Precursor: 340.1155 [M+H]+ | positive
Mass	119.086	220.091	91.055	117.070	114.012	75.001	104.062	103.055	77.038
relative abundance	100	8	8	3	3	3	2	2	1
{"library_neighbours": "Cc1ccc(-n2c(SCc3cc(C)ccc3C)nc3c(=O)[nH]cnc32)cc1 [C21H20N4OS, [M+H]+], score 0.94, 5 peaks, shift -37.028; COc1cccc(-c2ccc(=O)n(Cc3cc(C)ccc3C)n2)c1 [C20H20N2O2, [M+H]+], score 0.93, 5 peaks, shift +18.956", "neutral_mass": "339.1075", "formula": "C15H21N3O2S2", "diagnostic_ions": "91.055 = benzyl/tropylium", "name": "5-[(2,6-dimethylphenyl)methanesulfonyl]-N-(2-methylpropyl)-1,3,4-thiadiazol-2-amine", "smiles": "Cc1cccc(C)c1CS(=O)(=O)c1nnc(NCC(C)C)s1", "instrument": "Bruker timsTOF Pro 2", "collision_energy": "40 eV", "ccs": "178.2"}
